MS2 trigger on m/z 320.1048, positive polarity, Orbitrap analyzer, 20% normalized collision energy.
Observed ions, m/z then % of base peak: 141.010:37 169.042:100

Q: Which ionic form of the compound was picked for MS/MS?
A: [M+H]+
Q: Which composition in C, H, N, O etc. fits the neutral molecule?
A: C17H18ClNO3
Q: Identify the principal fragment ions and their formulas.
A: 169.042 C9H10ClO+; 141.010 C7H6ClO+
Q: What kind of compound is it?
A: Benzenoids > Benzene and substituted derivatives > Benzoic acids and derivatives
Q: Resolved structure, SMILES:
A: c1cc(C(=O)O)ccc1CNCc1ccc(OCC)c(Cl)c1
